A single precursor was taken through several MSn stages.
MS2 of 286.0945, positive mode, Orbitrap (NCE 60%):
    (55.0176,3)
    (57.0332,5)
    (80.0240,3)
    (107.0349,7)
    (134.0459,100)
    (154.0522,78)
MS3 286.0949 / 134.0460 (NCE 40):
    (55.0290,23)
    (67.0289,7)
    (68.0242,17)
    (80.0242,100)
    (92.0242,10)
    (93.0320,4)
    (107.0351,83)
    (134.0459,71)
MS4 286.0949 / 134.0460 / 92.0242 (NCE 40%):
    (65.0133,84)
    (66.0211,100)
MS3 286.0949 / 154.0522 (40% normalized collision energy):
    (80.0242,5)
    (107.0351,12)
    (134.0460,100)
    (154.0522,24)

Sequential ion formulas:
C10H13FN5O4+, minus C5H9FO4 gives C5H4N5+, minus CH2N2 gives C4H2N3+
C10H13FN5O4+, minus C5H8O4 gives C5H5FN5+
- which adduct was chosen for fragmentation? [M+H]+
- From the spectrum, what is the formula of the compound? C10H12FN5O4
- Which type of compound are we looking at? Nucleosides, nucleotides, and analogues / Purine nucleosides
- Identify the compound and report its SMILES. Nc1nc(F)nc2c1ncn2C1OC(CO)C(O)C1O
- Known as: Fludarabine
